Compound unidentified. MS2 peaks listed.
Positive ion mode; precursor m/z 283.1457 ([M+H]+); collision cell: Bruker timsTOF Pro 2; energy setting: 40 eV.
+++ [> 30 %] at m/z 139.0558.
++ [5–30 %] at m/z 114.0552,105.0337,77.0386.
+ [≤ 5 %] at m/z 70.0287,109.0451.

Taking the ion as [M+H]+, the neutral mass is 283.1457 - 1.0073 = 282.1384 Da.
For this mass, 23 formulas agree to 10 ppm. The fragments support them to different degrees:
C14H19FN2O3 +1.6 ppm, 100%
C10H18N8S +3.2 ppm, 89%
C17H18N2O2 +5.7 ppm, 98%
C7H16F2N8O2 +7.1 ppm, 88%
No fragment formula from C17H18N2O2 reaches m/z 109.0451, yet C14H19FN2O3 explains it as C7H6F+.
We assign C14H19FN2O3, which fits the MS/MS peaks best (+1.6 ppm; RDBE = 6).
Annotated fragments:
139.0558 C8H8FO+, loss of C6H12N2O2
114.0552 C5H8NO2+, loss of C9H12FNO
105.0337 C7H5O+, loss of C7H15FN2O2
77.0386 C6H5+, loss of C8H15FN2O3; phenyl
70.0287 C3H4NO+, loss of C11H16FNO2
For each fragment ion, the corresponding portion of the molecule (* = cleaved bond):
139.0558 *Cc1ccc(OC)c(F)c1
114.0552 *C(=O)N1CCOCC1
105.0337 *c1ccc(OC)c(*)c1
70.0287 *CN(C)C(*)=O
Spectrum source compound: COc1ccc(CN(C)C(=O)N2CCOCC2)cc1F, C14H19FN2O3.
